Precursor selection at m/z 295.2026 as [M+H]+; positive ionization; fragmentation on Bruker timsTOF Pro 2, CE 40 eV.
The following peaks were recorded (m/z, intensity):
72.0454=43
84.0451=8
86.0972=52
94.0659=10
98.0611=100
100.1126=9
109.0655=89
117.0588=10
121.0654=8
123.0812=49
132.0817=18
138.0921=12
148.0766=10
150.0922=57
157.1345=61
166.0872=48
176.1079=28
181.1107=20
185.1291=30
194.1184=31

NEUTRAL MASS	294.1943
FORMULA	C16H26N2O3
RDBE	5
SMILES	CCc1ccc(C2COCCN2CC(=O)NCC(C)C)o1
